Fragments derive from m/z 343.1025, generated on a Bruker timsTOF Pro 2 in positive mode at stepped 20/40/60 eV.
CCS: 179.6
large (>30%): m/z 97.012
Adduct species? [M+H]+
Formula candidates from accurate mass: C17H15FN4OS (+0.5 ppm), C11H18Cl2F2N6 (+4.1 ppm), C8H14F3N8O2P (+6.7 ppm), C11H22N2O6S2 (+9.6 ppm); 90 CHNOPSFCl formulas within 10 ppm
From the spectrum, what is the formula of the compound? C17H15FN4OS
What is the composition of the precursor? C17H16FN4OS+
SMILES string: O=C(c1cn(Cc2cccs2)nn1)N1CCc2ccc(F)cc2C1
